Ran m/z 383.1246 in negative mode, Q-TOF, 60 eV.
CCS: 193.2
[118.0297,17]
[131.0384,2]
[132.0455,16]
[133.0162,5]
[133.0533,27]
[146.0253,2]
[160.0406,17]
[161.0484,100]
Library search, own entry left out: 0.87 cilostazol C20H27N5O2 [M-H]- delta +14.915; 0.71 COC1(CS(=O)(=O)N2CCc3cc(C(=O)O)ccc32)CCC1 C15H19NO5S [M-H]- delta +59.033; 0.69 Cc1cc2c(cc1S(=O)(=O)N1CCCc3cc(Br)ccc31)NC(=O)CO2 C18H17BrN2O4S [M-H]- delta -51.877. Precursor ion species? [M+HCOO]-. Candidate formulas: C19H18N2O4 (-0.8 ppm), C10H20FN6O4P (-1.1 ppm), C17H15FN6O (-8.1 ppm); 72 CHNOPSFCl formulas within 10 ppm. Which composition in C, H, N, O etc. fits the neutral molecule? C19H18N2O4. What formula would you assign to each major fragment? 161.0484 C9H7NO2-; 160.0406 C9H6NO2-; 133.0533 C8H7NO-. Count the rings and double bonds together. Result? 12. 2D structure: c1(OCC(O)COc2ccc(C#N)cc2)ccc2c(c1)CCC(=O)N2.
